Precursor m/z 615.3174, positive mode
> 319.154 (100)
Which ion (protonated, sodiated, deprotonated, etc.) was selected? [2M+Na]+. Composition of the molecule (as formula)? C17H20N4O. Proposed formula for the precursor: C34H40N8NaO2+. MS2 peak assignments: 319.154 C17H20N4NaO+. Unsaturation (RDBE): 10. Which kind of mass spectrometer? Bruker timsTOF Pro 2. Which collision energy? 20/40/60 eV combined. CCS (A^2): 257.7.
